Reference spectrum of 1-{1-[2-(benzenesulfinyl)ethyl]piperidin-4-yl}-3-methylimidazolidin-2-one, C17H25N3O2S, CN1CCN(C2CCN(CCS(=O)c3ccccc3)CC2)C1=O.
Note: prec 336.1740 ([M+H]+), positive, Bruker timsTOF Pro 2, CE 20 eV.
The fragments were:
Peak m/z	210.160	336.174	183.137	153.103	196.145	83.073	85.089
I	1.00	0.25	0.16	0.15	0.05	0.02	0.02
ann	C11H20N3O+	C17H26N3O2S+	-	C8H13N2O+	C10H18N3O+	C5H9N+	C5H11N+
